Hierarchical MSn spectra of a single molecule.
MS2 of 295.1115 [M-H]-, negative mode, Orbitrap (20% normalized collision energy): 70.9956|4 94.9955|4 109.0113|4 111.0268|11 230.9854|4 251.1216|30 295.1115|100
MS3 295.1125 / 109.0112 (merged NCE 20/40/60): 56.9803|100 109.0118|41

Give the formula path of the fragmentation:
C14H19N2O3S-, minus C8H14N2O3 gives C6H5S-
{"formula": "C14H20N2O3S", "smiles": "CCc1ccc(C(=O)N2CCCN(CC(=O)O)CC2)s1"}
